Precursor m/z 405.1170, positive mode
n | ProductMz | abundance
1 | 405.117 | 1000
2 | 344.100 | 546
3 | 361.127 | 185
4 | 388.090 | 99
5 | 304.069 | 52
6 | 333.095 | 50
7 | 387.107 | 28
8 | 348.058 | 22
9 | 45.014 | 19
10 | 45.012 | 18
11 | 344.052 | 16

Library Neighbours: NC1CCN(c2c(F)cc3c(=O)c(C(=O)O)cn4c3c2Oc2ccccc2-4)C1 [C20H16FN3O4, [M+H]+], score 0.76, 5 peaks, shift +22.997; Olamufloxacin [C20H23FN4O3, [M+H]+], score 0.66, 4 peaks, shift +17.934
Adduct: [M+H]+
Neutral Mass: 404.1096
Formula: C19H15F3N4O3
Fragments: 388.090 C19H13F3N3O3+, 361.127 C18H16F3N4O+, 344.100 C18H13F3N3O+, 333.095 C16H12F3N4O+, 304.069 C15H9F3N3O+
Rdbe: 13
Name: Tosufloxacin
Smiles: NC1CCN(c2nc3c(cc2F)c(=O)c(C(=O)O)cn3-c2ccc(F)cc2F)C1
Instrument: Orbitrap ID-X
Collision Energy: NCE 20
